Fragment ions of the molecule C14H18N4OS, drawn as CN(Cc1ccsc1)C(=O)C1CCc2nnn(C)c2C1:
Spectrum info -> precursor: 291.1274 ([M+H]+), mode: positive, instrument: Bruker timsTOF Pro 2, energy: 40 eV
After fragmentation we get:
291.128 5 C14H19N4OS+
164.083 6 C8H10N3O+
136.087 64 C7H10N3+
110.072 2 C5H8N3+
108.081 51 C7H10N+
106.065 6 C7H8N+
97.011 100 C5H5S+
93.058 22 C6H7N+
79.054 2
